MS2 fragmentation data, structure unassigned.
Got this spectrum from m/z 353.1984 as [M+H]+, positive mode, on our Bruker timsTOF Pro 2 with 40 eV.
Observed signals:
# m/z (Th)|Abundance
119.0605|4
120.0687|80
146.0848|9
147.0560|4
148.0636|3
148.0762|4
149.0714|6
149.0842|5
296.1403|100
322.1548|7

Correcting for [M+H]+, the parent compound comes out at 353.1984 - 1.0073 = 352.1911 Da.
Filtering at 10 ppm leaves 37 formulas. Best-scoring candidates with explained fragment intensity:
C12H26ClFN8O +2.6 ppm, 92%
C20H24N4O2 +3.4 ppm, 100%
C10H22F2N10O2 +4.5 ppm, 92%
C15H25ClN8 +5.8 ppm, 100%
Both C20H24N4O2 and C15H25ClN8 annotate the same product ions, yet the formula is C20H24N4O2 (+3.4 ppm, RDBE 11).
MS2 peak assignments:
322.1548 C19H20N3O2+, loss of methylamine (CH5N)
296.1403 C17H18N3O2+, loss of C3H7N
149.0714 C8H9N2O+, loss of C12H16N2O
147.0560 C8H7N2O+, loss of C12H18N2O
146.0848 C9H10N2+, loss of C11H15N2O2
120.0687 C7H8N2+, loss of C13H17N2O2
119.0605 C7H7N2+, loss of C13H18N2O2
Thus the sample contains 5-methoxy-1-[2-(4-methylpiperazin-1-yl)pyridine-4-carbonyl]-2,3-dihydro-1H-indole (C20H24N4O2), drawn as COc1ccc2c(c1)CCN2C(=O)c1ccnc(N2CCN(C)CC2)c1.
